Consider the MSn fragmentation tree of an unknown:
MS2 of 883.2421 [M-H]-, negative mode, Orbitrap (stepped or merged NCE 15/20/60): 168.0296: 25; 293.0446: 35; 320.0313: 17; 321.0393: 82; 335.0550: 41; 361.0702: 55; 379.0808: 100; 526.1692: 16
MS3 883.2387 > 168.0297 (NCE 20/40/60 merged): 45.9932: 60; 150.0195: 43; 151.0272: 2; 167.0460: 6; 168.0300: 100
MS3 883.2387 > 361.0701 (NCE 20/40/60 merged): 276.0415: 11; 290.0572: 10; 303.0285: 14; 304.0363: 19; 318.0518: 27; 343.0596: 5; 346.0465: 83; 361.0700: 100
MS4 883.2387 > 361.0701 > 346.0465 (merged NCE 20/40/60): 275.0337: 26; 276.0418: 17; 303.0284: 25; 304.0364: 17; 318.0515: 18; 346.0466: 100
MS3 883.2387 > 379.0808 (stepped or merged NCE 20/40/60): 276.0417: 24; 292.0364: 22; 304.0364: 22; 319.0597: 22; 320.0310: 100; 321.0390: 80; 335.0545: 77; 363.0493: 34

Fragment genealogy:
C41H43N2O20- -(C20H30N2O14)-> C21H13O6- -(CH3)-> C20H10O6-
C41H43N2O20- -(C20H28N2O13)-> C21H15O7-
Formula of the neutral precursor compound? C41H44N2O20. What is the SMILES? COc1cccc2c1C(=O)c1c(O)c3c(c(O)c1C2=O)CC(O)(C(C)=O)CC3OC1CC(NC(=O)OCc2ccc(OC3OC(CO)C(O)C(O)C3O)c([N+](=O)[O-])c2)C(O)C(C)O1. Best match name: Daun02.
